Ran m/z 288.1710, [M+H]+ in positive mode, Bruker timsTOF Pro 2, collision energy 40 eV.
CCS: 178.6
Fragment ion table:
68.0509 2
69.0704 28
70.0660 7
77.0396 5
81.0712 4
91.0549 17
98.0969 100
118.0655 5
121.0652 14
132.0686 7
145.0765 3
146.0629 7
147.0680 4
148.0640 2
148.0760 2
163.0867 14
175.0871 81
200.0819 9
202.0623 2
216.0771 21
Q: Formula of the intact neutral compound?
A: C16H21N3O2
Q: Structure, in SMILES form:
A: c1c(-c2noc(CN3CCC3CC)n2)ccc(C)c1OC
